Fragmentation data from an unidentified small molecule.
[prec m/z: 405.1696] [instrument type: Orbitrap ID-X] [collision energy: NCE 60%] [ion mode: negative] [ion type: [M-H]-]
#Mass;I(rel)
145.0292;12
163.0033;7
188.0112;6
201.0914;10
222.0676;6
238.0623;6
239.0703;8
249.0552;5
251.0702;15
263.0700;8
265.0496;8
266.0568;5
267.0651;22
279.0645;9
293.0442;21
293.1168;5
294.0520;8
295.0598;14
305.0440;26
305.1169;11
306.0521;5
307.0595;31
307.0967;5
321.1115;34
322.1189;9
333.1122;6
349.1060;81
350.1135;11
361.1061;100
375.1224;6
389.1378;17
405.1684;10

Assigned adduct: [M-H]-. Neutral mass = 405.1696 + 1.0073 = 406.1769 Da.
Candidates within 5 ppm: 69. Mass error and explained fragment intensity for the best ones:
C15H24F2N6O5 -1.8 ppm, 92%
C12H27N10O2PS -2.0 ppm, 91%
C23H28F2O2S -2.3 ppm, 98%
C14H30F3N4O2PS -2.6 ppm, 96%
C25H26O5 -2.8 ppm, 100%
Candidate C25H26O5 preferred (-2.8 ppm, RDBE 13); candidates such as C23H28F2O2S achieve the same coverage only with more heteroatom kinds.
Going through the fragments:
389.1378 C24H21O5-, loss of CH4
349.1060 C21H17O5-, loss of butene (C4H8)
321.1115 C20H17O4-, loss of C5H8O
295.0598 C17H11O5-, loss of C8H14
293.0442 C17H9O5-, loss of C8H16
267.0651 C16H11O4-, loss of C9H14O
251.0702 C16H11O3-, loss of C9H14O2
Cleaved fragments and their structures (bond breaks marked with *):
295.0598 *Cc1cc(-c2coc3c(C*)c(O)cc(O)c3c2=O)ccc1O
293.0442 *Cc1cc(-c2coc3c(C*)c(O)cc(O)c3c2=O)ccc1O
The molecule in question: isolupalbigenin (C25H26O5), SMILES CC(C)=CCc1cc(-c2coc3c(CC=C(C)C)c(O)cc(O)c3c2=O)ccc1O.
Closely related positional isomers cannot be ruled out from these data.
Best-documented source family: Fabaceae
